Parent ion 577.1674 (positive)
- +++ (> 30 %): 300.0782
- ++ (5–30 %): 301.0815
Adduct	[2M+Na]+
Formula	C13H15N3O2S
Precursor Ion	C26H30N6NaO4S2+
Instrument	Bruker timsTOF Pro 2
Collision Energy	20 eV
Ccs	236.5
